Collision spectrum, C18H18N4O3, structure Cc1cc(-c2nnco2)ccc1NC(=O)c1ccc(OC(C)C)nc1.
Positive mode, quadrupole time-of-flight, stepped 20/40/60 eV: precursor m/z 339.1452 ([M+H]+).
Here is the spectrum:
over 30%:
297.099 [C15H13N4O3+] 134.061 [C8H8NO+] 122.024 [C6H4NO2+]
5 to 30%:
255.077 135.044 [C8H7O2+] 176.082 [C9H10N3O+] 106.065 [C7H8N+] 94.029 [C5H4NO+]
up to 5%:
177.067 [C9H9N2O2+] 254.093 79.054 77.038 [C6H5+]
